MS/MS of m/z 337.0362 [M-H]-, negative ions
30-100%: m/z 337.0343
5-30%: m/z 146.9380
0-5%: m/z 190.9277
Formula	C16H10ClF3N2O
Instrument	Orbitrap ID-X
Collision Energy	NCE 20%
